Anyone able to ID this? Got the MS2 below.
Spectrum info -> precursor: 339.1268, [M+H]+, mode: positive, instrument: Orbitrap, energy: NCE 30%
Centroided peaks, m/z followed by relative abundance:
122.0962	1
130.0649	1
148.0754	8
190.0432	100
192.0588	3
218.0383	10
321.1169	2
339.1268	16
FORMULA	C18H18N4OS
SMILES	CCc1ccccc1NC(=O)Cc1csc(Nc2ccccn2)n1
